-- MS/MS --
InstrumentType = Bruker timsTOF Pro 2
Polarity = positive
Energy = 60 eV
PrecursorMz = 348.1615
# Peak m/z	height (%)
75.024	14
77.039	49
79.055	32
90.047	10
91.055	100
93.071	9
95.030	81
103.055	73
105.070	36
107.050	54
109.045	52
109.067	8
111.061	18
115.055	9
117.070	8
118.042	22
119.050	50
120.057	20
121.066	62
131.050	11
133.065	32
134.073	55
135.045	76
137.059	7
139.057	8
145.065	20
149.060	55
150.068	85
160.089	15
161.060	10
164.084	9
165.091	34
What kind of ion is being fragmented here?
[M+H]+
Neutral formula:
C19H22FNO4
Proposed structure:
O(C)c1ccc(CCNC(=O)C(C)Oc2ccc(F)cc2)cc1OC
